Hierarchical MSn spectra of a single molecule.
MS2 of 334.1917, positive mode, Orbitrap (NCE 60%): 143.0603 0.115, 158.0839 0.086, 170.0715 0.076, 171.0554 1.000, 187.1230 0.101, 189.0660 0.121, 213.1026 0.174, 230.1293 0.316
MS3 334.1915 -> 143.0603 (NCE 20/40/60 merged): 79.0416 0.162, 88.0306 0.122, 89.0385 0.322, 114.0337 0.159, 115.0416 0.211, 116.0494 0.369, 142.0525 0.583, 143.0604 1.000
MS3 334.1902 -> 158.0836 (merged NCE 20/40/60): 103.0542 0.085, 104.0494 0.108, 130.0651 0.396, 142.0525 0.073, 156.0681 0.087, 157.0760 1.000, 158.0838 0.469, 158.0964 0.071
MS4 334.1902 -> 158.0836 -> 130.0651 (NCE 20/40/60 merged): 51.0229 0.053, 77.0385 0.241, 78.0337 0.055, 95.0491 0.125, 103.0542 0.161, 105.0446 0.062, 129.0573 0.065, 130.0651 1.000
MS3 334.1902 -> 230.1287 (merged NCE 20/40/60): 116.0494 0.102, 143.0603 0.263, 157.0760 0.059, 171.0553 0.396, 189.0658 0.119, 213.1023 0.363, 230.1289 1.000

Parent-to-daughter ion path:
C21H24N3O+ -(C12H17NO)-> C9H7N2+
C21H24N3O+ -(C11H14NO)-> C10H10N2+ -(CH2N)-> C9H8N+
C21H24N3O+ -(C8H8)-> C13H16N3O+
Adduct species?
[M+H]+
What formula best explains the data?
C21H23N3O
Best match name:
N-(1-PHENYLETHYL)-1-PROPYL-4-(PYRIDIN-4-YL)-1H-PYRROLE-2-CARBOXAMIDE
Tentative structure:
CCCn1cc(-c2ccncc2)cc1C(=O)NC(C)c1ccccc1
